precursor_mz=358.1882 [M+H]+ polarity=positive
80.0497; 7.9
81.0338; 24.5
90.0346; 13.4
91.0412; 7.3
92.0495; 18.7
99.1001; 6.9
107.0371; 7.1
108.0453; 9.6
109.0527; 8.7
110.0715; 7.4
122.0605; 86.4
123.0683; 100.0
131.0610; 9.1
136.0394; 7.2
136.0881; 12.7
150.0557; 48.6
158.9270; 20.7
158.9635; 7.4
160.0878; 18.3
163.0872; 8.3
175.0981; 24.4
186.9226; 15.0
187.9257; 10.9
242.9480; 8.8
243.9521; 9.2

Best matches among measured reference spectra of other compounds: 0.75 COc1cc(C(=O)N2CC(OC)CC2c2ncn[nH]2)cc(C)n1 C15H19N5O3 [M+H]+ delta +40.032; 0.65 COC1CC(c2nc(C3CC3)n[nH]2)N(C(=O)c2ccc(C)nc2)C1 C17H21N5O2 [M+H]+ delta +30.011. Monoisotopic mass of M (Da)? 357.1801. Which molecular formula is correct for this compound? C18H23N5O3. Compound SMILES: COc1cc(C(=O)N2CC(OC)CC2c2nc(C3CC3)n[nH]2)cc(C)n1. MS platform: Bruker timsTOF Pro 2. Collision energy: 60 eV. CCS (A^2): 187.8.
